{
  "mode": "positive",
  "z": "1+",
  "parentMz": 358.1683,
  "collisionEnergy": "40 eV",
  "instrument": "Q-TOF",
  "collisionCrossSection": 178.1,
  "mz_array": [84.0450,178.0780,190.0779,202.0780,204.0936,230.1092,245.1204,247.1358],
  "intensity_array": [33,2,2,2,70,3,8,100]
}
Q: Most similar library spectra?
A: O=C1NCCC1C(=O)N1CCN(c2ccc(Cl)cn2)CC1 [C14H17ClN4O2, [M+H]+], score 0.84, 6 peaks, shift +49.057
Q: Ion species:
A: [M+H]+
Q: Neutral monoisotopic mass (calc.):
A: 357.1601
Q: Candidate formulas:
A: C20H24ClN3O (+0.7 ppm), C18H20FN5O2 (+2.6 ppm), C14H26ClF2N3O3 (-5.7 ppm); 52 CHNOPSFCl formulas within 10 ppm
Q: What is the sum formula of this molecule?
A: C18H20FN5O2
Q: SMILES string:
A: O=C1CCC(C(=O)N2CCN(c3cc(-c4ccccc4F)n[nH]3)CC2)N1
